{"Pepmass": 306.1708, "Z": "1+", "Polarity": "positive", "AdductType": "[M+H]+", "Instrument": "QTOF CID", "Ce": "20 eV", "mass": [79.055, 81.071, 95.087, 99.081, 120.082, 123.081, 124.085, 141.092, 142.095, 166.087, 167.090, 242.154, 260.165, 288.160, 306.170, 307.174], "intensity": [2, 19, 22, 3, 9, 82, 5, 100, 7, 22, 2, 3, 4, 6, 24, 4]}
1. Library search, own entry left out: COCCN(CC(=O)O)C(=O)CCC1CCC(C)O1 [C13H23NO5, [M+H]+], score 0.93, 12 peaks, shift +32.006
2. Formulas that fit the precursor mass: C17H23NO4 (+2.7 ppm), C15H28FNS2 (-3.9 ppm), C12H23F4NO3 (+6.9 ppm); 18 CHNOPSFCl formulas within 10 ppm
3. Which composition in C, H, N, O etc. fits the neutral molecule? C17H23NO4
4. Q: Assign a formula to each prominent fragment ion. 166.087 C9H12NO2+; 141.092 C8H13O2+; 123.081 C8H11O+
5. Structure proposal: CC1CCC(CCC(=O)NC(Cc2ccccc2)C(=O)O)O1
